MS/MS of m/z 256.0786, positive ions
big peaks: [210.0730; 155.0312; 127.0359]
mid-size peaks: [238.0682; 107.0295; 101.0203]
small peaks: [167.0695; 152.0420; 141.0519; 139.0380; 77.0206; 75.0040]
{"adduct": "[M+H]+", "formula": "C12H11F2NO3", "fragments": "238.0682 C12H10F2NO2+, 210.0730 C11H10F2NO+, 155.0312 C8H5F2O+, 127.0359 C7H5F2+, 107.0295 C7H4F+", "smiles": "Cc1cc(F)c(C(=O)NC2(C(=O)O)CC2)cc1F", "instrument": "Bruker timsTOF Pro 2", "collision_energy": "20/40/60 eV combined", "ccs": "149.8"}
